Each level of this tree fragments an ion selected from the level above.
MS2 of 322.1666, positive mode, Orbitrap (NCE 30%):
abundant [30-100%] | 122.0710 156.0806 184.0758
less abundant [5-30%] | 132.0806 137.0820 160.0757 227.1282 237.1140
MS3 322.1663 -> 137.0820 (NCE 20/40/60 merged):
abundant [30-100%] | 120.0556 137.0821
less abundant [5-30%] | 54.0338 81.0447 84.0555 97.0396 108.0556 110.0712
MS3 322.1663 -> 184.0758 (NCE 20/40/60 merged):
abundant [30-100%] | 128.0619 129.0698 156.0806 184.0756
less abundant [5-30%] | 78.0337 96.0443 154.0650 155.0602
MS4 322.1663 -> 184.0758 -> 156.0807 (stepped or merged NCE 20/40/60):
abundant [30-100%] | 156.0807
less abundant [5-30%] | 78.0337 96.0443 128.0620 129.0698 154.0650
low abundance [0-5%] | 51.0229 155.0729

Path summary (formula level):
C18H20N5O+ -(C12H11NO)-> C6H9N4+
C18H20N5O+ -(C6H10N4)-> C12H10NO+ -(CO)-> C11H10N+
The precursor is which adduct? [M+H]+. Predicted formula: C18H19N5O. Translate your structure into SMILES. O=C(NCCNc1ncccn1)C(c1ccccc1)n1cccc1.
